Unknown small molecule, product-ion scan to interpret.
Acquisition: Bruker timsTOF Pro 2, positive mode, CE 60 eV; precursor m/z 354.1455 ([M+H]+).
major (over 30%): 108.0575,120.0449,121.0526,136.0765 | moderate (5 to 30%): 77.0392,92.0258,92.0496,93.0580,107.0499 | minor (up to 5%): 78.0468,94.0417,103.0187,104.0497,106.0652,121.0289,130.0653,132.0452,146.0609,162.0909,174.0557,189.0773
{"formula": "C19H19N3O4", "smiles": "COc1cccc(N2CC(C(=O)Nc3ccc(C(N)=O)cc3)CC2=O)c1"}
